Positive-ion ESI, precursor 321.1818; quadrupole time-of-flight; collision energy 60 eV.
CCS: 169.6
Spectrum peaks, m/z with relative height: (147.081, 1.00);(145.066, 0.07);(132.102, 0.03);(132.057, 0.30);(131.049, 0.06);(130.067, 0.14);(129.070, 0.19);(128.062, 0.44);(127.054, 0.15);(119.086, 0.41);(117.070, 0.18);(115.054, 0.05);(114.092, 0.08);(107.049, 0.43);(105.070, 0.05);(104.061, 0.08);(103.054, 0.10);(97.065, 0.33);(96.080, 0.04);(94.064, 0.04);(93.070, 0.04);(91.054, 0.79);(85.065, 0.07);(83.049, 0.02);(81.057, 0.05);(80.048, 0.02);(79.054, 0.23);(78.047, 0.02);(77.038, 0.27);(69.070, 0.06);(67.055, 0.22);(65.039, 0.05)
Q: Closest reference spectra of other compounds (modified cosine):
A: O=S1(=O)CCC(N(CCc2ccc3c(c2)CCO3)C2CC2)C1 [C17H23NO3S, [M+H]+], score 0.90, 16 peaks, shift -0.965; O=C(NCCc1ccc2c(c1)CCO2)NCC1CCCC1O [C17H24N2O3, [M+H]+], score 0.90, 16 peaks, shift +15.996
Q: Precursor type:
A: [M+H]+
Q: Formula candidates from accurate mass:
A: C17H24N2O4 (+2.9 ppm), C17H24F4O (-5.6 ppm), C8H23F3N8S (+8.4 ppm), C16H27F2O2P (+8.9 ppm); 27 CHNOPSFCl formulas within 10 ppm
Q: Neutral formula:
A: C17H24N2O4
Q: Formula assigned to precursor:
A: C17H25N2O4+
Q: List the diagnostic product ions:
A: 107.049 = hydroxybenzyl, 91.054 = benzyl/tropylium, 77.038 = phenyl
Q: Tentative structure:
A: O=C(NCCc1ccc2c(c1)CCO2)NCC1(CO)CCOC1
Q: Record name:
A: 1-[2-(2,3-dihydro-1-benzofuran-5-yl)ethyl]-3-{[3-(hydroxymethyl)oxolan-3-yl]methyl}urea
